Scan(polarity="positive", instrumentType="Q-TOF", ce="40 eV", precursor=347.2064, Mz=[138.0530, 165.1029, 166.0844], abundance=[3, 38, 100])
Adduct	[M+H]+
Formula	C16H25F3N4O
Precursor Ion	C16H26F3N4O+
Fragments	166.0844 C7H11F3N+, 165.1029 C9H13N2O+
Smiles	CN1CC(NC(=O)c2cc(C(C)(C)C)nn2C)CCC1C(F)(F)F
Name	3-tert-butyl-1-methyl-N-[1-methyl-6-(trifluoromethyl)piperidin-3-yl]-1H-pyrazole-5-carboxamide
